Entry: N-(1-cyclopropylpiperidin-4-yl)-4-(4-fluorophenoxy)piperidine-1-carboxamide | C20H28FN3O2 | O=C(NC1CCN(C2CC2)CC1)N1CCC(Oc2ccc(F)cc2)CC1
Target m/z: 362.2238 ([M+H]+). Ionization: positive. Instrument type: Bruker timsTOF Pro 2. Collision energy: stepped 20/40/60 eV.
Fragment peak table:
peak_mz, INTENSITY
82.0654, 22
84.0813, 37
95.0295, 39
96.0814, 32
110.0605, 39
122.0969, 41
124.1128, 288
125.0405, 52
151.0560, 46
167.1188, 999
194.0619, 54
196.1140, 103
222.0934, 88
362.2246, 951
Collision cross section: 194.0
